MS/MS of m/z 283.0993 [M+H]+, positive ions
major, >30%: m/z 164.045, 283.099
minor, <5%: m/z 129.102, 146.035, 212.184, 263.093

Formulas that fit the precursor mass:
C7H13ClF2N8 (+0.2 ppm), C15H11FN4O (+1.2 ppm), C14H18O4S (-2.0 ppm), C12H12F2N4O2 (-2.9 ppm); 14 CHNOPSFCl formulas within 5 ppm
Neutral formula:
C15H11FN4O
What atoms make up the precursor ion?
C15H12FN4O+
Which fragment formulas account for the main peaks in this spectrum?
146.035 C7H4N3O+
What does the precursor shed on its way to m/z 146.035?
C8H8FN
Detected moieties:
amide; benzene ring; pyridine; imidazole; aryl fluoride
SMILES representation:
c1(F)ccc2c(c1)N(C(=O)c1ccnc3nc[nH]c13)CC2
Substance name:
6-fluoro-1-{3H-imidazo[4,5-b]pyridine-7-carbonyl}-2,3-dihydro-1H-indole
MS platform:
Orbitrap ID-X
CE:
NCE 20
